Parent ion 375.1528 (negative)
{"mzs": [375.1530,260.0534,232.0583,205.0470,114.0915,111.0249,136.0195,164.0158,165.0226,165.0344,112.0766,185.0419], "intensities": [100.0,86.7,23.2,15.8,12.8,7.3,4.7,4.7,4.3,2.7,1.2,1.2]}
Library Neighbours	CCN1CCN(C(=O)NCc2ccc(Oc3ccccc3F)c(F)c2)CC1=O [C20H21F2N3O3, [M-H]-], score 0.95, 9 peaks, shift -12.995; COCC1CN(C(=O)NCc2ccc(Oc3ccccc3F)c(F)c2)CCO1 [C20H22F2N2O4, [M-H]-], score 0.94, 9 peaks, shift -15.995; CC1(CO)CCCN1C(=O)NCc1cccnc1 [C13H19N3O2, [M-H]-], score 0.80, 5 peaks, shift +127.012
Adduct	[M-H]-
Formula	C20H22F2N2O3
Precursor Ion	C20H21F2N2O3-
Fragments	260.0534 C14H8F2NO2-; 232.0583 C13H8F2NO-; 205.0470 C12H7F2O-; 165.0226 C8H4FNO2-; 164.0158 C8H3FNO2-; 114.0915 C6H12NO-; 111.0249 C6H4FO-
Rdbe	10
Smiles	c1ccc(Oc2ccc(CNC(=O)N3CCOCC3CC)cc2F)c(F)c1
Name	3-ethyl-N-{[3-fluoro-4-(2-fluorophenoxy)phenyl]methyl}morpholine-4-carboxamide
Instrument	Bruker timsTOF Pro 2
Collision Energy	20/40/60 eV combined
Ccs	196.1
